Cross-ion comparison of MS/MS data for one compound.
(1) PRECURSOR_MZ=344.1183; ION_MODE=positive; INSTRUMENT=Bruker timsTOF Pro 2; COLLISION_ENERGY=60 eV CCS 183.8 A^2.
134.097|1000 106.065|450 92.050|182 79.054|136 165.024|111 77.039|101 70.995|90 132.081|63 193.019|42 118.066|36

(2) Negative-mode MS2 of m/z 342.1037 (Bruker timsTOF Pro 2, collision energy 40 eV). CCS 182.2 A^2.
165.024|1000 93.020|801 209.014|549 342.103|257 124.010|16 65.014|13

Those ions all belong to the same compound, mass 343.1110 from 344.1183 as [M+H]+; 343.1110 from 342.1037 as [M-H]-.
Question: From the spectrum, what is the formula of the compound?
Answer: C16H17N5O2S
Question: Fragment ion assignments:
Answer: from the [M-H]- precursor, 209.014 C7H5N4O2S-, 165.024 C6H5N4S-
Question: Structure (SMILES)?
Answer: Cc1cccc(CCCOC(=O)c2sc(-c3nnc[nH]3)nc2C)n1
